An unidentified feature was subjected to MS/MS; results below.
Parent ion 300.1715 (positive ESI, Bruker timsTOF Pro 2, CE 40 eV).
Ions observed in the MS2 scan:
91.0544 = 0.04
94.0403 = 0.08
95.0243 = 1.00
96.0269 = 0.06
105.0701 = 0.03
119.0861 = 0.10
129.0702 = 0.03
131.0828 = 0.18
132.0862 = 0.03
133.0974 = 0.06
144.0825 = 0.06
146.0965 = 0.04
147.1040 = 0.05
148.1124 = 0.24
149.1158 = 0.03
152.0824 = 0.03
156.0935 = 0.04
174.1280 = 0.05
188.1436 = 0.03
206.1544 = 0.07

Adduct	[M+H]+
Formula	C17H21N3O2
Smiles	Cc1ccc(C)c(C2CN(C(=O)c3cc[nH]n3)C(C)CO2)c1
